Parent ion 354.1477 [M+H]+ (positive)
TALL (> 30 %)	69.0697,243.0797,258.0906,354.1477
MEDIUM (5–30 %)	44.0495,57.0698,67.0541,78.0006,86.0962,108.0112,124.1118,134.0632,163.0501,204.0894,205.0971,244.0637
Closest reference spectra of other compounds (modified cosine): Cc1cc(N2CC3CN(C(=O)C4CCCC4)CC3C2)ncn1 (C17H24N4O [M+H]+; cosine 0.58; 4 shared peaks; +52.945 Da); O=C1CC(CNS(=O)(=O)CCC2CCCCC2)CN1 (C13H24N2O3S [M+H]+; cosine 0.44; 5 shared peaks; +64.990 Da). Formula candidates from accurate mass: C14H25FNO6P (+0.2 ppm), C11H21ClF5N5 (-0.4 ppm), C19H20ClN5 (-0.8 ppm), C16H23N3O4S (-1.4 ppm), C14H17F2N7O2 (-2.1 ppm); 33 CHNOPSFCl formulas within 5 ppm. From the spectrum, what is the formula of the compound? C16H23N3O4S. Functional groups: sulfonamide, furan. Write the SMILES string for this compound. CCCCN(C)S(=O)(=O)c1cc(-c2nnc(C3CCCC3)o2)co1. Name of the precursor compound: N-butyl-4-(5-cyclopentyl-1,3,4-oxadiazol-2-yl)-N-methylfuran-2-sulfonamide. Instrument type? Orbitrap ID-X. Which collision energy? 45% (normalized).
